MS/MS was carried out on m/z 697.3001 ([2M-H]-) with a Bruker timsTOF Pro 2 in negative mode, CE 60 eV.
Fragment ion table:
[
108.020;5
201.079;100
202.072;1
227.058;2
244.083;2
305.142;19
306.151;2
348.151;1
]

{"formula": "C19H19N5O2", "rdbe": "13", "smiles": "NC(=O)Nc1cccc(C(=O)Nc2ccnn2CCc2ccccc2)c1"}
